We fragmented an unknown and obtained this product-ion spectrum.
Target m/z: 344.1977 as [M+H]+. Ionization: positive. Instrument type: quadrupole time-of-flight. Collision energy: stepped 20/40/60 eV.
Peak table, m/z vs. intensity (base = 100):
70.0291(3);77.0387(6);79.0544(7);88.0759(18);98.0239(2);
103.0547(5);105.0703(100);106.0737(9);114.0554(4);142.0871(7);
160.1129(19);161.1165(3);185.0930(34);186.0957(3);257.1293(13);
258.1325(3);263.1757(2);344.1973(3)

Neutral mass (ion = [M+H]+): 344.1977 - 1.0073 = 343.1904 Da.
Candidates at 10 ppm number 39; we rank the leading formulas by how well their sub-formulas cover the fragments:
C19H25N3O3 +2.4 ppm, 97%
C16H29N3O3S -7.4 ppm, 94%
C16H26FN3O4 -0.9 ppm, 92%
C12H25N9OS +0.4 ppm, 90%
C19H25N3O3 accounts for the largest share of fragment intensity and is selected (+2.4 ppm, RDBE 9).
MS2 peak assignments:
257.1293 C15H17N2O2+, loss of morpholine (C4H9NO)
185.0930 C8H13N2O3+, loss of C11H13N
160.1129 C11H14N+, loss of C8H12N2O3
142.0871 C7H12NO2+, loss of C12H14N2O
105.0703 C8H9+, loss of C11H17N3O3
103.0547 C8H7+, loss of C11H19N3O3
88.0759 C4H10NO+, loss of C15H16N2O2
79.0544 C6H7+, loss of C13H19N3O3
77.0387 C6H5+, loss of C13H21N3O3; phenyl
Annotation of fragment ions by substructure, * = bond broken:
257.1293 *C(=O)CCNC(=O)N(CC#C)Cc1ccc(C)cc1
185.0930 *C(=O)NCCC(=O)N1CCOCC1
160.1129 *N(CC#C)Cc1ccc(C)cc1
142.0871 *CCC(=O)N1CCOCC1
The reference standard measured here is 3-[(4-methylphenyl)methyl]-1-[3-(morpholin-4-yl)-3-oxopropyl]-3-(prop-2-yn-1-yl)urea, C19H25N3O3, C#CCN(Cc1ccc(C)cc1)C(=O)NCCC(=O)N1CCOCC1.
